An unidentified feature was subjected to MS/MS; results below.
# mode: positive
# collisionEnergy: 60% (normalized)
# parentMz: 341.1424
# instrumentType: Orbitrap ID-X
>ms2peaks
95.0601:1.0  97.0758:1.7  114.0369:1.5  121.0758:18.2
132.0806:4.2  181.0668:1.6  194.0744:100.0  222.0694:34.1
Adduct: [M+H]+
Formula: C18H20N4OS
Smiles: O=C(CSc1cc(N2CCCC2)ncn1)N1CCc2ccccc21
